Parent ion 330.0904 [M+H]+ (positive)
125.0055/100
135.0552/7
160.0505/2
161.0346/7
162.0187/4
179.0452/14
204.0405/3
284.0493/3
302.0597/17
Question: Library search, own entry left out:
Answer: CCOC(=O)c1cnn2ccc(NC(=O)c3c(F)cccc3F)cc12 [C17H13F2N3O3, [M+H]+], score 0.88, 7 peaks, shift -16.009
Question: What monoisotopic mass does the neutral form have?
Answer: 329.0834
Question: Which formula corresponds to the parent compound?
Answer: C16H15N3O3S
Question: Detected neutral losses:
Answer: C2H4 (ethylene) to 302.0597
Question: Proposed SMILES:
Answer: CCOC(=O)c1cnn2ccc(NC(=O)c3cc(C)cs3)cc12
Question: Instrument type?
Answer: Orbitrap ID-X
Question: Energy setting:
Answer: 45% (normalized)
